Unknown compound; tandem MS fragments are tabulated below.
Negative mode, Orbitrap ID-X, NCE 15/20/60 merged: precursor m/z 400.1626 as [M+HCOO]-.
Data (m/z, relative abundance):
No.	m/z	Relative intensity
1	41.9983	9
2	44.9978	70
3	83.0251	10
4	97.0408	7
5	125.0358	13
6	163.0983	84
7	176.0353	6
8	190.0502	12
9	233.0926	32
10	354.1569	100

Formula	C18H21N5O3
Smiles	COc1ccccc1C(=O)NCC(=O)N1CCn2c(nnc2C2CC2)C1
